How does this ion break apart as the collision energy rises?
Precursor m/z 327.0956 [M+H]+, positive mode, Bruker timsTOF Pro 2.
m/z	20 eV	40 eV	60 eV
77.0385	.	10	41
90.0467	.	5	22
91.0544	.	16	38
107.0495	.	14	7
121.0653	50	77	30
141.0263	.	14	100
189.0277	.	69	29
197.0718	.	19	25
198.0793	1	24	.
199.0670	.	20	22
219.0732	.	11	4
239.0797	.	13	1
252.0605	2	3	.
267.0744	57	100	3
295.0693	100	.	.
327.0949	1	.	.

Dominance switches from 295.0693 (C14H10F3N2O2+) to 141.0263 (C6H3F2N2+) across the collision energy range.
Assigned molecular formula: C15H13F3N2O3
Structure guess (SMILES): COC(C(=O)Nc1cc(C(F)(F)F)c[nH]c1=O)c1ccccc1
Give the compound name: 2-methoxy-N-[2-oxo-5-(trifluoromethyl)-1,2-dihydropyridin-3-yl]-2-phenylacetamide
